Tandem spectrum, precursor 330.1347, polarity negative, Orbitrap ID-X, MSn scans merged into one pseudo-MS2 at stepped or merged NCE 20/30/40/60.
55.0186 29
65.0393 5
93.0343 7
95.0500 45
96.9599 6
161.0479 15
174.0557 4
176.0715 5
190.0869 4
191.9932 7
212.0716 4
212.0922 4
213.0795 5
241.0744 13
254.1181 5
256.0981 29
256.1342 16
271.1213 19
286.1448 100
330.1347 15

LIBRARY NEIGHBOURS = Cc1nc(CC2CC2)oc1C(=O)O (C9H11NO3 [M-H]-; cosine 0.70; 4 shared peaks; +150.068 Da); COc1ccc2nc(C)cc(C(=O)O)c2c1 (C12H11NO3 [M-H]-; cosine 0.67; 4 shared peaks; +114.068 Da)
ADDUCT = [M-H]-
NEUTRAL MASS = 331.1420
FORMULA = C18H21NO5
FRAGMENTS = 286.1448 C17H20NO3-; 271.1213 C16H17NO3-; 256.1342 C16H18NO2-; 256.0981 C15H14NO3-; 95.0500 C6H7O-
SMILES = COc1cc2c(cc1OC)CN(C(C)c1ccc(C(=O)O)o1)CC2
